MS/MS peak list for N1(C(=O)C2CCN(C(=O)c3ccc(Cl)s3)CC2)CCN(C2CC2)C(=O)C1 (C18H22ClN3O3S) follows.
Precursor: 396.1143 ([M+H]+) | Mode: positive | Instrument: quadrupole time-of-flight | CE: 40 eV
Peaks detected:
**strong** 144.951
**medium** 113.108, 228.025
**weak** 139.086, 141.103, 173.978
CCS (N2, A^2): 192.3
